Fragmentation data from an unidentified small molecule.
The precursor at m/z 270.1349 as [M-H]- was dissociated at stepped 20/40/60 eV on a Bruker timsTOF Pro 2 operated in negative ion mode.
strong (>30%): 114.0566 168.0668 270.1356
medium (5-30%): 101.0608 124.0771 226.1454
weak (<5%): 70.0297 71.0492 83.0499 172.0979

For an [M-H]- ion, the uncharged species has mass 270.1349 + 1.0073 = 271.1422 Da.
13 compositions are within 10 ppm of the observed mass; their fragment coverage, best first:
C13H21NO5 +0.8 ppm, 99%
C7H22N5O4P +4.6 ppm, 97%
C11H23F2NO2S +1.5 ppm, 96%
Assigned: C13H21NO5; ppm error +0.8; rings + double bonds 4.
Formulas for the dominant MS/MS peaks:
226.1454 C12H20NO3-, loss of carbon dioxide (CO2)
172.0979 C8H14NO3-, loss of C5H6O2
168.0668 C8H10NO3-, loss of C5H10O2
124.0771 C7H10NO-, loss of C6H10O4
114.0566 C5H8NO2-, loss of C8H12O3
101.0608 C5H9O2-, loss of C8H11NO3
Fragment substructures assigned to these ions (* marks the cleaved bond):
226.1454 *C1CCN(C(=O)CCOCC2CCCO2)C1
172.0979 *CCC(=O)N1CCC(C(=O)O)C1
168.0668 *CCC(=O)N1CCC(C(=O)O)C1
124.0771 *CCC(=O)N1CCC(*)C1
Formula C13H21NO5 - structure O=C(O)C1CCN(C(=O)CCOCC2CCCO2)C1.
